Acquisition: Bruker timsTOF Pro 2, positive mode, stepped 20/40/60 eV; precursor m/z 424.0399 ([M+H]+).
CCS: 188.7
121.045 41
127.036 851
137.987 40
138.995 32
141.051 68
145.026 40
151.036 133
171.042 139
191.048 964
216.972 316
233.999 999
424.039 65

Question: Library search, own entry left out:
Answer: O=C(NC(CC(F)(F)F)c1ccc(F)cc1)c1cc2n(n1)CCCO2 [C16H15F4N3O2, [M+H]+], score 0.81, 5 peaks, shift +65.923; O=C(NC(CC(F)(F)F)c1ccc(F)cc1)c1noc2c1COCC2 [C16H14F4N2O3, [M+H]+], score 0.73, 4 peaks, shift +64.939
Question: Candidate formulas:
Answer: C17H14ClF4NO3S (+1.7 ppm), C19H11FN5O2PS (-6.8 ppm), C13H16Cl2F4N3O2P (+7.8 ppm), C20H10ClF4NO3 (+9.7 ppm); 274 CHNOPSFCl formulas within 10 ppm
Question: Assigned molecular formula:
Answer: C17H14ClF4NO3S
Question: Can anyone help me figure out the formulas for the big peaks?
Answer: 233.999 C8H9ClNO3S+; 216.972 C8H6ClO3S+; 191.048 C9H7F4+
Question: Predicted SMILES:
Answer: CC(NC(=O)c1cc(S(C)(=O)=O)ccc1Cl)(c1ccc(F)cc1)C(F)(F)F
